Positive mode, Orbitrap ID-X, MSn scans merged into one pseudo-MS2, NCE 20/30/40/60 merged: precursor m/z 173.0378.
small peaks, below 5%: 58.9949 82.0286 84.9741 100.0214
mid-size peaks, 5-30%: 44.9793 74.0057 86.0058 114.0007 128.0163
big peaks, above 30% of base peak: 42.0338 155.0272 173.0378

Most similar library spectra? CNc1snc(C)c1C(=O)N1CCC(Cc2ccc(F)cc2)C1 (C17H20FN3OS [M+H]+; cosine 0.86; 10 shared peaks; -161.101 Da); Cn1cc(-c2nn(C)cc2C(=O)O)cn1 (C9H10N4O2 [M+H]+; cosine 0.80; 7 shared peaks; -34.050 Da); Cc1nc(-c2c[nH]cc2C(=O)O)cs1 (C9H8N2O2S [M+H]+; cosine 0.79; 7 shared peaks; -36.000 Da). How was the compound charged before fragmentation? [M+H]+. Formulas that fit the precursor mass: C6H8N2O2S (-0.7 ppm), C5H10ClFO3 (+1.6 ppm), C4H2F2N6 (-2.2 ppm), C4H10FO4P (+2.6 ppm). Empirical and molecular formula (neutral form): C6H8N2O2S. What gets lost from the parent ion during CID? H2O (water) to 155.0272. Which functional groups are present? carboxylic acid. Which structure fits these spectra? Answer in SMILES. Cc1nsc(NC)c1C(=O)O. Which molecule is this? 3-methyl-5-(methylamino)-1,2-thiazole-4-carboxylic acid.
